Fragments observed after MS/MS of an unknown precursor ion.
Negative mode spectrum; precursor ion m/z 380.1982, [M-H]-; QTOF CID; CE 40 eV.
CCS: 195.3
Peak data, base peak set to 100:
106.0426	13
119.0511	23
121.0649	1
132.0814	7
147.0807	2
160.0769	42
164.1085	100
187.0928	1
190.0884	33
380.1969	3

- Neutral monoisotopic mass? 381.2052
- The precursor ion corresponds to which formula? C22H26N3O3-
- State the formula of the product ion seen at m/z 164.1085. C10H14NO-
- Which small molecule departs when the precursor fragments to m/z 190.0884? C11H14N2O
- Proposed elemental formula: C22H27N3O3
- Rings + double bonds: 11
- Please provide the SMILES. CC(CCc1ccc(O)cc1)NC(=O)NCc1ccc(N2CCCC2=O)cc1
